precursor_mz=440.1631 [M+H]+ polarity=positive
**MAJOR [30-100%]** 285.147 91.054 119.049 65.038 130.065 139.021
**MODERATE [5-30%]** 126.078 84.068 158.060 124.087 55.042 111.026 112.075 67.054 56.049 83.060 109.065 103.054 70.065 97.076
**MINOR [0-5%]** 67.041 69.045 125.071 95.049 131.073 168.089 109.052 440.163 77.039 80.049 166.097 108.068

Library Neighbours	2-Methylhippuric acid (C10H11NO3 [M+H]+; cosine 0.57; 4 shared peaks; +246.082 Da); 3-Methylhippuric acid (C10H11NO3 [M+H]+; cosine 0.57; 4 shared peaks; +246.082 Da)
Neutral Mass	439.1566
Formula	C23H25N3O4S
Precursor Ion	C23H26N3O4S+
Fragments	139.021 C7H7OS+; 130.065 C9H8N+; 126.078 C6H10N2O+; 91.054 C7H7+; 84.068 C4H8N2+
Smiles	c1(-c2ccccc2C)nc(S(=O)(=O)c2ccc(C)cc2)c(N2CCN(C(C)=O)CC2)o1
Instrument	Orbitrap ID-X, MSn scans merged into one pseudo-MS2
Collision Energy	merged NCE 15/20/40/60
